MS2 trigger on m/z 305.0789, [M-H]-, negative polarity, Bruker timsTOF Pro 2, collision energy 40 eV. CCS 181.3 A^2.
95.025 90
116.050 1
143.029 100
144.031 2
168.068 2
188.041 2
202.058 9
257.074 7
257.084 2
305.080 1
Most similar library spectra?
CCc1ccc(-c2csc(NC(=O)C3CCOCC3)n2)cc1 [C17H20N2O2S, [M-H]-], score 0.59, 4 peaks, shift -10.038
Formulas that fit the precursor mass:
C15H18N2OS2 (+0.4 ppm), C15H10N6O2 (-1.1 ppm), C8H16F2N2O8 (-4.2 ppm), C12H19ClF4S (+9.7 ppm); 64 CHNOPSFCl formulas within 10 ppm
Elemental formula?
C15H18N2OS2
Substructures:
amide, thioether, benzene ring, thiazole
Structure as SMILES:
CSCCC(=O)Nc1nc(-c2ccc(C)cc2)c(C)s1
